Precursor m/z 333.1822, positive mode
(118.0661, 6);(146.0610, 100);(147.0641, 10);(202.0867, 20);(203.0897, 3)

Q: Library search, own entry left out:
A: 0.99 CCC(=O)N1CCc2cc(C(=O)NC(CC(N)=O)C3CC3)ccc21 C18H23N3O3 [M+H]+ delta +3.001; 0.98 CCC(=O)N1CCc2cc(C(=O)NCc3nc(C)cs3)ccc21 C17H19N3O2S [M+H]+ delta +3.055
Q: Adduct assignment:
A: [M+H]+
Q: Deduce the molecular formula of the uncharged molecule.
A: C18H24N2O4
Q: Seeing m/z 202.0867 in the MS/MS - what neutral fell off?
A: C6H13NO2
Q: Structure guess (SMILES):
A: CCC(=O)N1CCc2cc(C(=O)NC(C)(C)CC(=O)OC)ccc21
Q: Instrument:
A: Bruker timsTOF Pro 2
Q: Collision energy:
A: 40 eV
Q: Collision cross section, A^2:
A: 184.6
